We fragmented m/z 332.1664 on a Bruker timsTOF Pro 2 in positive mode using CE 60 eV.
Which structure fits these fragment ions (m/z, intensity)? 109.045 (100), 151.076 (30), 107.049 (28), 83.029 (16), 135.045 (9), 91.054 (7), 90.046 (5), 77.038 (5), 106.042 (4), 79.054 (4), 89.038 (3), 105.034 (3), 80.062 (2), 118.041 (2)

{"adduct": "[M+H]+", "formula": "C19H22FNO3", "smiles": "COc1ccc(CCC(=O)N(C)Cc2ccccc2F)cc1OC"}
